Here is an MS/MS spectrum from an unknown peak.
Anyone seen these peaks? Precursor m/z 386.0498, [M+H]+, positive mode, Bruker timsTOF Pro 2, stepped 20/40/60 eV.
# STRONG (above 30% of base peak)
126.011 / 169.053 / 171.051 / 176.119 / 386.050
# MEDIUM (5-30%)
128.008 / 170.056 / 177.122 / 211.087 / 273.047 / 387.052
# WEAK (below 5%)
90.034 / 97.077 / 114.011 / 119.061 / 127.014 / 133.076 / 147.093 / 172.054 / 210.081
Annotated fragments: 273.047 C11H14ClN2O2S+, 176.119 C10H14N3+, 169.053 C8H10ClN2+, 133.076 C8H9N2+, 126.011 C6H5ClN+, 119.061 C7H7N2+, 97.077 C5H9N2+, 90.034 C6H4N+. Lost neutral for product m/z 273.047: C5H4ClN. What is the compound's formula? C16H17Cl2N3O2S. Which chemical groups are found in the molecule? tertiary amine, sulfonamide, benzene ring, pyridine, piperazine, aryl chloride. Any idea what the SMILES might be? O=S(=O)(c1ccccc1Cl)N1CCN(Cc2ccncc2Cl)CC1.
